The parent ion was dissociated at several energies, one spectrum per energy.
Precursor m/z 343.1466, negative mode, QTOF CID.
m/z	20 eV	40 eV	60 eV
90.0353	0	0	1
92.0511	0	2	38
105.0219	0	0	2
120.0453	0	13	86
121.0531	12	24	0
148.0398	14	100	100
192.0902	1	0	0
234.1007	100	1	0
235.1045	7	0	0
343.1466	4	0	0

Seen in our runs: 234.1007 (C12H14N2O3-) tops the low-energy scan, 148.0398 (C8H6NO2-) tops the high-energy scan.
Question: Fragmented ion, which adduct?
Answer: [M-H]-
Question: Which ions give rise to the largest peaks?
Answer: 234.1007 C12H14N2O3-, 148.0398 C8H6NO2-, 121.0531 C7H7NO-, 120.0453 C7H6NO-, 92.0511 C6H6N-
Question: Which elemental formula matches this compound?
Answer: C19H21FN2O3
Question: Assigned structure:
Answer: CC(NC(C)=O)C(=O)Nc1ccc(OCc2cccc(F)c2)cc1C
